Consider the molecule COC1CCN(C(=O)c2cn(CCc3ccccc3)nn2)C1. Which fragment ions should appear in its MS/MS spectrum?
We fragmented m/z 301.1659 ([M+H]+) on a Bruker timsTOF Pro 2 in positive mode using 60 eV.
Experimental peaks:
127.054 5
105.070 100 C8H9+
103.055 48 C8H7+
100.040 7 C4H6NO2+
91.054 10 C7H7+
80.049 7 C5H6N+
79.054 53 C6H7+
77.038 68 C6H5+
